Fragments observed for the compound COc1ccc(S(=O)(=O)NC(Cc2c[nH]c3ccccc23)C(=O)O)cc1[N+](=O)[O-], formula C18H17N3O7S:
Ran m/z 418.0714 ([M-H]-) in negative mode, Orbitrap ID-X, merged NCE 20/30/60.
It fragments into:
(45.9929,0.285)
(93.0339,0.069)
(121.0288,0.508)
(122.0239,0.193)
(138.0187,0.023)
(142.0652,0.044)
(152.0220,0.158)
(152.0344,0.078)
(186.0546,0.055)
(215.9954,1.000)
(231.0065,0.216)
(418.0693,0.211)
